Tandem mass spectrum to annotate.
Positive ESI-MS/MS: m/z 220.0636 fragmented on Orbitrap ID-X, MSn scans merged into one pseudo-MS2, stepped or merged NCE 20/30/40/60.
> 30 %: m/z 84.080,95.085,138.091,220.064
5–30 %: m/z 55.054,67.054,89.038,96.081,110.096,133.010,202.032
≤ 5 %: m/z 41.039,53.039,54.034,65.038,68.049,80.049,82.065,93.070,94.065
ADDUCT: [M+H]+
FORMULA: C8H13NO4S
SMILES: C1CCN2C1(C)CC(C(=O)O)S2(=O)=O
